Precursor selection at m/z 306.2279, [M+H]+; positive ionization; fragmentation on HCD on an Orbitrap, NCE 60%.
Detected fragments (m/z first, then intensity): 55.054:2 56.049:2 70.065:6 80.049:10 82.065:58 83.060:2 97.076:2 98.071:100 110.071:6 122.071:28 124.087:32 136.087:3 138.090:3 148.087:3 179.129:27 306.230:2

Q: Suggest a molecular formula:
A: C16H27N5O
Q: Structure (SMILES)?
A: Cn1ccnc1N1CCN(CC(=O)NC2CCCCC2)CC1
